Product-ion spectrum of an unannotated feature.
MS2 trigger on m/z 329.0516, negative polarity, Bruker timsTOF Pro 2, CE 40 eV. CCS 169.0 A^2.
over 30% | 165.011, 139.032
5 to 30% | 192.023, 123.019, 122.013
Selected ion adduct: [M-H]-. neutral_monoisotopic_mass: 330.0583. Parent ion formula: C14H12ClF2N2O3-. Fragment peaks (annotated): 165.011 C7H2FN2O2-; 139.032 C6H4FN2O-; 123.019 C5H3N2O2-; 122.013 C5H2N2O2-. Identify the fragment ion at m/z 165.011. C7H2FN2O2-. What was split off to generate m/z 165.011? C7H10ClFO. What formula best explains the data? C14H13ClF2N2O3. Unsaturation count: 8. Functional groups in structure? amide, benzene ring, aryl chloride. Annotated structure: Cc1cccc(CC(=O)Nc2c(OC(F)F)noc2C)c1Cl. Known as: 2-(2-chloro-3-methylphenyl)-N-[3-(difluoromethoxy)-5-methyl-1,2-oxazol-4-yl]acetamide.
